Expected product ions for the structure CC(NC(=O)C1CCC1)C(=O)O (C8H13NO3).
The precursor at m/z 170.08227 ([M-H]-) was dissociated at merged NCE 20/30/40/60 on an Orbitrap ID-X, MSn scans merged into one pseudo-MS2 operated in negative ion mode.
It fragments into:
{41.99822, 3} [CNO-] {88.03998, 84} [C3H6NO2-] {98.06085, 7} [C5H8NO-] {126.09215, 6} [C7H12NO-] {170.08197, 100} [C8H12NO3-]
